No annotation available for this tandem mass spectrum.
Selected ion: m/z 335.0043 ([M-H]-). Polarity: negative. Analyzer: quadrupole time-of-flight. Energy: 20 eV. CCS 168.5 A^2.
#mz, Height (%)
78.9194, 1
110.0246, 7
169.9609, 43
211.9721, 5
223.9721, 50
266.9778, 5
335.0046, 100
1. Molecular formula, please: C14H13BrN2O3
2. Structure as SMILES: c1coc(C(=O)NCCC(=O)Nc2cccc(Br)c2)c1
